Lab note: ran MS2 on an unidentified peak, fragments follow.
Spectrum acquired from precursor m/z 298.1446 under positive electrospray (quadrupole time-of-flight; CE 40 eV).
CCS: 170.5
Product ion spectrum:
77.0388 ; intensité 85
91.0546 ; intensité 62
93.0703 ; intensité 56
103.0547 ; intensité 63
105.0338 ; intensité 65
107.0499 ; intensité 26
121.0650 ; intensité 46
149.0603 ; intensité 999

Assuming [M+H]+, what neutral mass results? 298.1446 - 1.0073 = 297.1373 Da.
Candidates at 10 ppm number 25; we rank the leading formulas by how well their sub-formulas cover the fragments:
C11H19N7OS +0.5 ppm, 100%
C15H20FNO4 -1.1 ppm, 100%
C18H19NO3 +2.8 ppm, 100%
C13H20ClN5O +5.7 ppm, 100%
Parsimony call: C18H19NO3 (+2.8 ppm, RDBE 10) beats C11H19N7OS, which covers the fragments equally but needs more heteroatom kinds.
MS2 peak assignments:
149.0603 C9H9O2+, loss of C9H11NO
121.0650 C8H9O+, loss of C10H11NO2
105.0338 C7H5O+, loss of C11H15NO2
103.0547 C8H7+, loss of C10H13NO3
93.0703 C7H9+, loss of C11H11NO3
91.0546 C7H7+, loss of C11H13NO3; benzyl/tropylium
77.0388 C6H5+, loss of C12H15NO3; phenyl
Substructure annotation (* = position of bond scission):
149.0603 *Cc1cccc2c1OCCO2
121.0650 *C1Cc2ccccc2O1
105.0338 *Cc1ccccc1O*
93.0703 *Cc1ccccc1*
Formula C18H19NO3 - structure c1ccc2c(c1)CC(CNCc1cccc3c1OCCO3)O2.
